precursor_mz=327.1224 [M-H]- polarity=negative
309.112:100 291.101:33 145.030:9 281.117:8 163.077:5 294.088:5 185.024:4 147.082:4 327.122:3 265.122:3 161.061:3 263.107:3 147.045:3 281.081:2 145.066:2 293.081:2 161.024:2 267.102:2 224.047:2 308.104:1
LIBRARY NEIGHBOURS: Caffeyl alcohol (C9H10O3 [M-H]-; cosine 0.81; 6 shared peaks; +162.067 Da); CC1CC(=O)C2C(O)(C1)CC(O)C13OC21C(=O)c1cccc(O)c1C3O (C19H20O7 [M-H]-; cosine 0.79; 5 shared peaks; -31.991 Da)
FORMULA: C19H20O5
PRECURSOR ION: C19H19O5-
INSTRUMENT: Orbitrap ID-X
COLLISION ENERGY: NCE 30
